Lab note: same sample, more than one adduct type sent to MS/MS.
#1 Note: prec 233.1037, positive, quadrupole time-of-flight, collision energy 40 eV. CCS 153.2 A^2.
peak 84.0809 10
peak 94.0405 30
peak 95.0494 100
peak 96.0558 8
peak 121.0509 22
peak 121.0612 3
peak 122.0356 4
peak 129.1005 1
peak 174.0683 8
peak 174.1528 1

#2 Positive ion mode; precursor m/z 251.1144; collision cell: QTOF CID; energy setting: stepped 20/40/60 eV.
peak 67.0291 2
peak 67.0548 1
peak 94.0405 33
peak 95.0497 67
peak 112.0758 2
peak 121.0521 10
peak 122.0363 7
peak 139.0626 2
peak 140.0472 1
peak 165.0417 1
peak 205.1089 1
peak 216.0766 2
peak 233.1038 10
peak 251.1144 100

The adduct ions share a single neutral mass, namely 250.1070 from 233.1037 as [M+H-H2O]+; 250.1071 from 251.1144 as [M+H]+.
Formula:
C11H14N4O3
Fragment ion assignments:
from the [M+H-H2O]+ precursor, 122.0356 C5H4N3O+, 121.0509 C5H5N4+, 95.0494 C6H7O+, 94.0405 C4H4N3+, 84.0809 C5H10N+
Compound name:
rac-(1R,2S)-2-(3-aminopyrazine-2-amido)cyclopentane-1-carboxylic acid
Canonical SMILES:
Nc1nccnc1C(=O)NC1CCCC1C(=O)O
